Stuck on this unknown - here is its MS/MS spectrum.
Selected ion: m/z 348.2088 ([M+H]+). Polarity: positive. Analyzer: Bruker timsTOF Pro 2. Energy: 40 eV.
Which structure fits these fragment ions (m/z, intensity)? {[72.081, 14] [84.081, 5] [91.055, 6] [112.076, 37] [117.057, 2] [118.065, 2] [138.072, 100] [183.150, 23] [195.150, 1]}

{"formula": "C19H26FN3O2", "rdbe": "8", "groups": "amide; aniline nitrogen; benzene ring; piperidine; pyrrolidine; aryl fluoride", "smiles": "c1(NCC(=O)N2CCC(C(=O)N3CCCC3)CC2)cccc(C)c1F"}
